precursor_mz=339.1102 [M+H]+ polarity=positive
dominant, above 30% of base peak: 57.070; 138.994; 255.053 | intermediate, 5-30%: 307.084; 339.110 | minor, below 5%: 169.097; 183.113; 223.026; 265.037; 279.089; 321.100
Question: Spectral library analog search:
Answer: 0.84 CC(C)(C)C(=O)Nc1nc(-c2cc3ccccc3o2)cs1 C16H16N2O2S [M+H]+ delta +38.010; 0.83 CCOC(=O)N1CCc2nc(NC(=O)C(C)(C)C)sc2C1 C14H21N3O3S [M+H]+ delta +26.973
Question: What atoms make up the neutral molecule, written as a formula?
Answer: C16H19ClN2O4
Question: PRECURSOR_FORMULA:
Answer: C16H20ClN2O4+
Question: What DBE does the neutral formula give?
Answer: 8
Question: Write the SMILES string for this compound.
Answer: COC(=O)C1=NN(C(=O)c2cccc(Cl)c2)C(O)(C(C)(C)C)C1
Question: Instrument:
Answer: Orbitrap ID-X
Question: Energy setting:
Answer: 15% (normalized)
